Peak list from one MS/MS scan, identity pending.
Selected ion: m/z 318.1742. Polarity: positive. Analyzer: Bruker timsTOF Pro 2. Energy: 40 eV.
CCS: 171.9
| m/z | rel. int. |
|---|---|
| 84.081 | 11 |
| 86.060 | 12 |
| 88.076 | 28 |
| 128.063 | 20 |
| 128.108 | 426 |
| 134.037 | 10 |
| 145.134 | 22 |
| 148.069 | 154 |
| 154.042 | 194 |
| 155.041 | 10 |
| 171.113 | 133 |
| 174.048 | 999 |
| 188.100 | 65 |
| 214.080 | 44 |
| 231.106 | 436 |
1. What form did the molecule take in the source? [M+H]+
2. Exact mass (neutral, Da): 317.1663
3. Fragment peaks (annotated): 231.106 C9H13F2N4O+; 174.048 C6H6F2N3O+; 128.108 C7H14NO+
4. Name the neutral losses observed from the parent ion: C4H9NO (morpholine) to 231.106
5. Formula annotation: C13H21F2N5O2
6. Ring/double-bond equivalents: 5
7. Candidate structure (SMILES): CC(CNC(=O)Nc1ccn(CC(F)F)n1)N1CCOCC1
